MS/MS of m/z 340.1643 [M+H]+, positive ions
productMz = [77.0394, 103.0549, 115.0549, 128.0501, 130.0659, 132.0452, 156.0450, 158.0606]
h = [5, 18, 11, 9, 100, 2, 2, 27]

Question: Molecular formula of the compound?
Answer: C17H20F3N3O
Question: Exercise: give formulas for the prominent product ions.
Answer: 158.0606 C10H8NO+
Question: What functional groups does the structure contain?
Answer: secondary amine; tertiary amine; benzene ring; pyridine; pyrrolidine; trifluoromethyl
Question: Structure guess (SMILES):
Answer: Oc1nc2ccccc2cc1CNCC1CCN(CC(F)(F)F)C1
Question: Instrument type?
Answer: Bruker timsTOF Pro 2
Question: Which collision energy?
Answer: 60 eV
Question: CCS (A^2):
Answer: 173.4
